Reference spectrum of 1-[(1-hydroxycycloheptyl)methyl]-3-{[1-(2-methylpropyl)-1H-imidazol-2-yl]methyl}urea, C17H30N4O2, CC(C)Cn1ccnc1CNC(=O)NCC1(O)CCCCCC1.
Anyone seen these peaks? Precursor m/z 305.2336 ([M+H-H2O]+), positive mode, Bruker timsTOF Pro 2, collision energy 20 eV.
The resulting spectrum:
strong (>30%): 305.232 [C17H29N4O+] 180.114 [C9H14N3O+] 154.134 [C8H16N3+] 137.108 [C8H13N2+]
CCS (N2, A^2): 178.4
